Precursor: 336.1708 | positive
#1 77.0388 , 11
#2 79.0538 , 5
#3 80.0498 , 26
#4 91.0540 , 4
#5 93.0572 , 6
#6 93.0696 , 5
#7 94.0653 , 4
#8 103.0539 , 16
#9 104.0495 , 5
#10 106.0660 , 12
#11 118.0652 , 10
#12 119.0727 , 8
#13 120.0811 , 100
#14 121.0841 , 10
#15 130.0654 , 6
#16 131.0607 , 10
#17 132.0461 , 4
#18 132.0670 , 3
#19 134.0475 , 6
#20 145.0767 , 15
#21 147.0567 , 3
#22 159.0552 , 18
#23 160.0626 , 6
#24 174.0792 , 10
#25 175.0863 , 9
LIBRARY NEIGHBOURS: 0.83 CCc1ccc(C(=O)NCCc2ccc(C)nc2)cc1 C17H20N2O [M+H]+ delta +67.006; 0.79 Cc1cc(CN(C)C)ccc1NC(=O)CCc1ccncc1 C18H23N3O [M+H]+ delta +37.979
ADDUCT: [M+H]+
FORMULA: C20H21N3O2
DIAGNOSTIC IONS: 77.0388 = phenyl
SMILES: c1cc(NC(C)c2ccc(NC(C)=O)cc2)cc2oc(C3CC3)nc12
NAME: N-(4-{1-[(2-cyclopropyl-1,3-benzoxazol-6-yl)amino]ethyl}phenyl)acetamide
INSTRUMENT: Bruker timsTOF Pro 2
COLLISION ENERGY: 60 eV
CCS: 185.4
